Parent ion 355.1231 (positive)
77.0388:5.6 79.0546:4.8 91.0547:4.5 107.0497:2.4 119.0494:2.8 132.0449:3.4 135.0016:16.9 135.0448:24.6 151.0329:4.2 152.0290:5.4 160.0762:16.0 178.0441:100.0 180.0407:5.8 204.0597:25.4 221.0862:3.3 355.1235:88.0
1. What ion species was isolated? [M+H]+
2. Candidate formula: C18H18N4O2S
3. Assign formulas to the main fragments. 204.0597 C10H10N3S+; 178.0441 C8H8N3S+; 160.0762 C10H10NO+; 152.0290 C6H6N3S+; 135.0448 C8H7O2+; 135.0016 C6H3N2S+; 79.0546 C6H7+; 77.0388 C6H5+
4. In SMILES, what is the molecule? O=C(O)c1ccccc1CN1CCN(c2ncnc3sccc23)CC1
5. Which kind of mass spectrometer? Bruker timsTOF Pro 2
6. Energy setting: 20/40/60 eV combined
7. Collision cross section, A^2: 183.6
